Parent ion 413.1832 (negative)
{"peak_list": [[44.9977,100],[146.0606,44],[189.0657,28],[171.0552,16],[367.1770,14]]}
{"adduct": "[M+HCOO]-", "formula": "C20H24N4O3", "fragments": "367.1770 C20H23N4O3-, 146.0606 C9H8NO-", "neutral_losses": "CH2O2 (formic acid from the adduct) to 367.1770", "groups": "amide; lactam; benzene ring; imidazole", "smiles": "CCn1ccnc1C1OCCCC1NC(=O)c1ccc2c(c1)CCC(=O)N2", "instrument": "Orbitrap ID-X", "collision_energy": "60% (normalized)"}
